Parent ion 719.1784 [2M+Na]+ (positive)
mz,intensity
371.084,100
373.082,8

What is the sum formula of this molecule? C17H17FN2O3S. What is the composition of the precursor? C34H34F2N4NaO6S2+. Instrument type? Bruker timsTOF Pro 2. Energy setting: 40 eV. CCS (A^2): 259.5.
